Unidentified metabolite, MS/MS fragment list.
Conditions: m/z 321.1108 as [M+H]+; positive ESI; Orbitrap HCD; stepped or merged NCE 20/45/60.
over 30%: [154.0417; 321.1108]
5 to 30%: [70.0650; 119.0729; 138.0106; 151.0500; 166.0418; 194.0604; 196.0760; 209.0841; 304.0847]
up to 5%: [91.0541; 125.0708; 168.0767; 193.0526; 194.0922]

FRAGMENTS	304.0847 C15H15ClN3O2+; 209.0841 C11H14ClN2+; 166.0418 C9H9ClN+; 154.0417 C8H9ClN+; 151.0500 C7H7N2O2+; 138.0106 C7H5ClN+; 119.0729 C8H9N+; 70.0650 C4H8N+
FORMULA	C15H17ClN4O2
SMILES	O=c1cc(CN2CCN(c3ccc(Cl)cc3)CC2)[nH]c(=O)[nH]1
